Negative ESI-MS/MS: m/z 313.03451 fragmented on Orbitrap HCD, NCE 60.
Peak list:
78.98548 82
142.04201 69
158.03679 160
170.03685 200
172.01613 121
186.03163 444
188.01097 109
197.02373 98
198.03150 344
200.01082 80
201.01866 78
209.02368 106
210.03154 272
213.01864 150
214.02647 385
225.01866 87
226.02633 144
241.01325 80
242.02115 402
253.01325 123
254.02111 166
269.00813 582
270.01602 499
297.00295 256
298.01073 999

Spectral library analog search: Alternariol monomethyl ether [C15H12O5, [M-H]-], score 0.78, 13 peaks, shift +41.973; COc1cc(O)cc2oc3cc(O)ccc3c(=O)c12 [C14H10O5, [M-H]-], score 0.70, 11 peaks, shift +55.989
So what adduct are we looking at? [M-H]-
Monoisotopic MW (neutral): 314.0427
Best-fit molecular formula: C16H10O7
MS2 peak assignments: 298.01073 C15H6O7-, 270.01602 C14H6O6-, 269.00813 C14H5O6-
What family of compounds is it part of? Coumestans
Natural-product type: Shikimates and Phenylpropanoids > Isoflavonoids > Coumestan
Which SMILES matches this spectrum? COc1cc(O)c2c(c1)oc(=O)c1c3cc(O)c(O)cc3oc21
Record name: Wedelolactone
Producing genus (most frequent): Eclipta
